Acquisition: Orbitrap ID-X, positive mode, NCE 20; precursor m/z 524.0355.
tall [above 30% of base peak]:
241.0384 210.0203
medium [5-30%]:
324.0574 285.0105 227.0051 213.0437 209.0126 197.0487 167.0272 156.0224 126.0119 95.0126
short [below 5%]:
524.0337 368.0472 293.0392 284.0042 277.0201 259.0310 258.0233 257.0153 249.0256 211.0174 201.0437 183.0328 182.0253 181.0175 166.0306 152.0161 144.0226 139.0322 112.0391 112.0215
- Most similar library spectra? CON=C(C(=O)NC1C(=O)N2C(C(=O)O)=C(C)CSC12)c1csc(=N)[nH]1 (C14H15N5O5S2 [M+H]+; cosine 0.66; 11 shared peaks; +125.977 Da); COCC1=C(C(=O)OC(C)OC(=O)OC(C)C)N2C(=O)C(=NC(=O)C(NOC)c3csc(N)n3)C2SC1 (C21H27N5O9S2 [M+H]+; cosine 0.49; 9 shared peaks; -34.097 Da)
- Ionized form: [M+H]+
- Suggest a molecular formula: C19H17N5O7S3
- Formula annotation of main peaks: 285.0105 C9H9N4O3S2+; 211.0174 C8H7N2O3S+; 209.0126 C7H5N4O2S+; 167.0272 C7H7N2OS+; 156.0224 C5H6N3OS+; 126.0119 C4H4N3S+; 95.0126 C5H3O2+
- Compound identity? Ceftiofur
- Canonical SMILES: CON=C(C(=O)NC1C(=O)N2C(C(=O)O)=C(CSC(=O)c3ccco3)CSC12)c1csc(N)n1
